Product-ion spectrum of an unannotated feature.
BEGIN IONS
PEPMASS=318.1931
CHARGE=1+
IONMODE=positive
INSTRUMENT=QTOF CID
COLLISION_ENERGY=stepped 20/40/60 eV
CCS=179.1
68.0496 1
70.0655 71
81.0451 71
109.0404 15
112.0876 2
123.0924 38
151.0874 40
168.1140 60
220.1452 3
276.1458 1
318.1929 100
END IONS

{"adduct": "[M+H]+", "formula": "C16H23N5O2", "smiles": "CCc1nc(C2CCCN2C(=O)Cc2ccn(C(C)C)n2)no1"}
